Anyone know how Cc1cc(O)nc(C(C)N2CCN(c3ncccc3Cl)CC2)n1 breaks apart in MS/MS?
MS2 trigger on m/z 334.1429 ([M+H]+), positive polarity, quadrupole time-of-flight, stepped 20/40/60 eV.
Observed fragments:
68.050 (I=2) <C4H6N+>,
111.996 (I=15) <C5H3ClN+>,
128.028 (I=4),
129.021 (I=7) <C5H6ClN2+>,
153.022 (I=4) <C7H6ClN2+>,
155.037 (I=56) <C7H8ClN2+>,
166.030 (I=5),
181.053 (I=45) <C9H10ClN2+>,
195.057 (I=8),
224.096 (I=100) <C11H15ClN3+>,
334.144 (I=39) <C16H21ClN5O+>
Ion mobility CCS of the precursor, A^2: 178.1
